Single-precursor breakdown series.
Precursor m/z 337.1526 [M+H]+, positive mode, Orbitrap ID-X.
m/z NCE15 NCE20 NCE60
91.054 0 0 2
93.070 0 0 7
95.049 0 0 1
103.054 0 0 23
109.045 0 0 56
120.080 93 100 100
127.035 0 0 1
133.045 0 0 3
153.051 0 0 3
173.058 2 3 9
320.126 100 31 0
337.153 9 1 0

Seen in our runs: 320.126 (C18H17F3NO+) tops the low-energy scan, 120.080 (C8H10N+) tops the high-energy scan.
{"fragments": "320.126 C18H17F3NO+; 120.080 C8H10N+; 103.054 C8H7+", "formula": "C18H19F3N2O", "smiles": "NC(CNC(=O)CC(c1ccccc1)C(F)(F)F)c1ccccc1"}
